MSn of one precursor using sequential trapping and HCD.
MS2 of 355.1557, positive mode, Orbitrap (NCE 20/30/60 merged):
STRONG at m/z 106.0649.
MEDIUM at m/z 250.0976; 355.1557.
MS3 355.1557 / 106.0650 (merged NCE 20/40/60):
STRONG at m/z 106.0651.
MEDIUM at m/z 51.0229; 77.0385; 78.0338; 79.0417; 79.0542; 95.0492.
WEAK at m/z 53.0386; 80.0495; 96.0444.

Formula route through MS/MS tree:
C22H19N4O+, minus C15H11N3O gives C7H8N+
1. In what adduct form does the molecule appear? [M+H]+
2. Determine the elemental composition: C22H18N4O
3. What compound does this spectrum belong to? 2-(pyridin-2-yl)-N-[2-(pyridin-4-yl)ethyl]quinoline-4-carboxamide
4. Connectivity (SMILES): O=C(NCCc1ccncc1)c1cc(-c2ccccn2)nc2ccccc12
